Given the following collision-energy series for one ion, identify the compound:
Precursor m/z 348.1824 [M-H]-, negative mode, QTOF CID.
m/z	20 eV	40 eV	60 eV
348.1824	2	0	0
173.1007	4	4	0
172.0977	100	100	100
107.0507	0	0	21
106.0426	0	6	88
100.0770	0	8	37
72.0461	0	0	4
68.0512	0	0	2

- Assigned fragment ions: 172.0977 C8H14NO3-; 107.0507 C7H7O-; 106.0426 C7H6O-; 100.0770 C5H10NO-
- MolecularFormula: C19H27NO5
- Please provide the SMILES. CC(C)Oc1ccccc1CC(=O)N(CCC(=O)O)C1CCOCC1
- Known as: 3-[N-(oxan-4-yl)-2-[2-(propan-2-yloxy)phenyl]acetamido]propanoic acid
